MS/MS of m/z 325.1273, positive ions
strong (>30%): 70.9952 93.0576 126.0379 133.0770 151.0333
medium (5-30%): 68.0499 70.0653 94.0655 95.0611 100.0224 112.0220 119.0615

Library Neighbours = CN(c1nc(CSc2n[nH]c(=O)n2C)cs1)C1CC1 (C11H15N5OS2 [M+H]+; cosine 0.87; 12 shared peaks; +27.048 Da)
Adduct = [M+H]+
Candidate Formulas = C13H20N6S2 (+2.9 ppm), C8H12F4N10 (+5.5 ppm), C10H22ClN6O2P (-9.3 ppm), C13H23ClFN2O2P (+9.4 ppm), C7H16F4N6O4 (+9.6 ppm); 58 CHNOPSFCl formulas within 10 ppm
Formula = C13H20N6S2
Fragments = 151.0333 C7H7N2S+, 95.0611 C5H7N2+, 68.0499 C4H6N+
Smiles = CC(C)n1c(N)nnc1SCc1csc(N(C)C2CC2)n1
Name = 5-[({2-[cyclopropyl(methyl)amino]-1,3-thiazol-4-yl}methyl)sulfanyl]-4-(propan-2-yl)-4H-1,2,4-triazol-3-amine
Instrument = Bruker timsTOF Pro 2
Collision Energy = 60 eV
Ccs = 173.2
